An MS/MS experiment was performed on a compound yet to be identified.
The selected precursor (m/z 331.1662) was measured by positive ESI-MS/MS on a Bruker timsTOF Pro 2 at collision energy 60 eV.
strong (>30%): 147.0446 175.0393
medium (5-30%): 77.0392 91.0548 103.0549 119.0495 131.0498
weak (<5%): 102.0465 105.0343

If [M+H]+ is correct, the neutral compound is 331.1662 - 1.0073 = 330.1589 Da.
Even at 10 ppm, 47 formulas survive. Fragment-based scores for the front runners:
C11H22N8O2S +0.8 ppm, 100%
C18H22N2O4 +2.9 ppm, 100%
C12H23N6O3P +6.1 ppm, 100%
C13H20F2N6O2 -8.0 ppm, 100%
Coverage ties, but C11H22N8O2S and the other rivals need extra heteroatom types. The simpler C18H22N2O4 is right (+2.9 ppm; RDBE 9).
Taking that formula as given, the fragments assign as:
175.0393 C10H7O3+, loss of C8H16N2O
147.0446 C9H7O2+, loss of C9H16N2O2; coumaroyl acylium
131.0498 C9H7O+, loss of C9H16N2O3
119.0495 C8H7O+, loss of C10H16N2O3
103.0549 C8H7+, loss of C10H16N2O4
91.0548 C7H7+, loss of C11H16N2O4; benzyl/tropylium
77.0392 C6H5+, loss of C12H18N2O4; phenyl
Observed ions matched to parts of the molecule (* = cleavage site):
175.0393 *Oc1ccc2c(c1)OCC(C(*)=O)=C2
147.0446 *Oc1ccc2c(c1)OCC(*)=C2
131.0498 *C1=Cc2ccc(*)cc2OC1
The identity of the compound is CCCOc1ccc2c(c1)OCC(C(=O)N1CCC(C(N)=O)C1)=C2, formula C18H22N2O4.
